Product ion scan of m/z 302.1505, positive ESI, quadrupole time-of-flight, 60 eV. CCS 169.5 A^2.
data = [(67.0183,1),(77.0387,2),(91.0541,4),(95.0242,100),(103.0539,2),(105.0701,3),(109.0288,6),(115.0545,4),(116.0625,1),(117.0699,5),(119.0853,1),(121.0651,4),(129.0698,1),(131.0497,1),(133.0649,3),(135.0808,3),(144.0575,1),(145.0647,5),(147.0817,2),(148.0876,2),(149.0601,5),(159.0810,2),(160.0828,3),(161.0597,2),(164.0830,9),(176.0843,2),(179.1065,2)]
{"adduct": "[M+H]+", "candidate_formulas": "C11H22F3N3OS (-1.1 ppm), C16H19N3O3 (+1.9 ppm), C14H21F2N3S (+2.7 ppm); 30 CHNOPSFCl formulas within 10 ppm", "formula": "C16H19N3O3", "groups": "amide, methoxy, benzene ring, pyrazole", "smiles": "COc1cc2c(cc1OC)CCN(C(=O)c1cc[nH]n1)CC2"}
